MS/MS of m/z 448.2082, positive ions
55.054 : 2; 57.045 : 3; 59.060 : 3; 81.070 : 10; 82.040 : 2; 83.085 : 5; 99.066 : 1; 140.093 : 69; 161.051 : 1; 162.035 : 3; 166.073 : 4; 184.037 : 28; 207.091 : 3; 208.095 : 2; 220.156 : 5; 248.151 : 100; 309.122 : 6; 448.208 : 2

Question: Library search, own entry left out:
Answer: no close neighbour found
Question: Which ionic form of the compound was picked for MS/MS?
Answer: [M+H]+
Question: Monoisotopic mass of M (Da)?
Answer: 447.1994
Question: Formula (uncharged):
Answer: C21H24F3N7O
Question: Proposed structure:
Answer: CNc1nc(C)nc(NC2CCCC(C(=O)NCc3ccc(C#N)cc3C(F)(F)F)C2)n1
Question: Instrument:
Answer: Orbitrap ID-X
Question: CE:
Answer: 45% (normalized)
